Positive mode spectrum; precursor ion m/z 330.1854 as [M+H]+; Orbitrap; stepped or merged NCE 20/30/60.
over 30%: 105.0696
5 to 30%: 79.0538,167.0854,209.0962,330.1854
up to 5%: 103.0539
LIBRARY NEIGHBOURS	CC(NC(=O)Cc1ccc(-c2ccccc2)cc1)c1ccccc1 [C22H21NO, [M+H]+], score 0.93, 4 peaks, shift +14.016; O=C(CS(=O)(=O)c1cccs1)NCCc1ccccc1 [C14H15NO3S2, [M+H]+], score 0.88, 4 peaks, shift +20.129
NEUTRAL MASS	329.1780
CANDIDATE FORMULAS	C23H23NO (+0.5 ppm), C15H27N3O3S (+2.5 ppm), C13H29F2N3S2 (+3.1 ppm), C11H26F2N5O2P (-3.3 ppm); 14 CHNOPSFCl formulas within 5 ppm
FORMULA	C23H23NO
SMILES	Cc1ccc(CNC(=O)CC(c2ccccc2)c2ccccc2)cc1
